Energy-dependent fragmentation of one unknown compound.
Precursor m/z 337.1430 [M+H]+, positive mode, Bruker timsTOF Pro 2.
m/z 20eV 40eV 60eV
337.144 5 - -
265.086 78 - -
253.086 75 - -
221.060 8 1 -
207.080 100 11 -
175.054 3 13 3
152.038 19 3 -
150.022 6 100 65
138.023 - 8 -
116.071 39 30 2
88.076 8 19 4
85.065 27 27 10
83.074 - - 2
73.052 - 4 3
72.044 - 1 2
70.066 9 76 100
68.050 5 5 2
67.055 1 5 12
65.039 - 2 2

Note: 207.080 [C7H15N2O3S+] is the top peak at low CE, replaced by 70.066 [C4H8N+] once the energy is high.
- What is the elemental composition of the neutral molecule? C13H24N2O6S
- Propose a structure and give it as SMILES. COCCN(C1CCOCC1)S(=O)(=O)N1CCCC1C(=O)O
